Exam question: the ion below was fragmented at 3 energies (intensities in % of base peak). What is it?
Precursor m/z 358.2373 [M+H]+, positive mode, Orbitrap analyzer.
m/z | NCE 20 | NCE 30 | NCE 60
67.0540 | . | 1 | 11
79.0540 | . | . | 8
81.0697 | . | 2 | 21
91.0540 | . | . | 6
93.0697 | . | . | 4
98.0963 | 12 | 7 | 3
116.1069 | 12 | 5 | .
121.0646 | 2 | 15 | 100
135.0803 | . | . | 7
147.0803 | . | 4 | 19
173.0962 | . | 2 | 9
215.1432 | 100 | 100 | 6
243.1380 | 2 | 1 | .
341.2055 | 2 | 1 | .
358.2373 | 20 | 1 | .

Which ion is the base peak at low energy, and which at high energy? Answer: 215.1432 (C15H19O+) and 121.0646 (C8H9O+), respectively.
{"fragments": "215.1432 C15H19O+, 147.0803 C10H11O+, 121.0646 C8H9O+, 116.1069 C6H14NO+, 98.0963 C6H12N+, 81.0697 C6H9+, 67.0540 C5H7+", "formula": "C22H31NO3", "smiles": "C1C2CCC1C(Cc1cccc(OC)c1)(C(=O)NC1CCCCC1O)C2"}
